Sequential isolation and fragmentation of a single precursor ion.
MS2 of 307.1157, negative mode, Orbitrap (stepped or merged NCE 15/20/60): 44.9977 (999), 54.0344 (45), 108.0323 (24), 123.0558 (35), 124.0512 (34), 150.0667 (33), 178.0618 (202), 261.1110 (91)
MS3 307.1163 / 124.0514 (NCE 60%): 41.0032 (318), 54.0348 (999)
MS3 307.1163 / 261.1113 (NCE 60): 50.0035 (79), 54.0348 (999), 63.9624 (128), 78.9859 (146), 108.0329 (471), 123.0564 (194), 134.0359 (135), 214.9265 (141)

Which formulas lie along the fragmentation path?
C12H15N6O4-, minus C7H9N3O3 gives C5H6N3O-
C12H15N6O4-, minus CH2O2 gives C11H13N6O2-
Question: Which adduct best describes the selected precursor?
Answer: [M+HCOO]-
Question: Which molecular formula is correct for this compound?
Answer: C11H14N6O2
Question: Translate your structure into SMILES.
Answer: N1(c2nccc(OC)n2)CC(O)(c2cnnn2C)C1
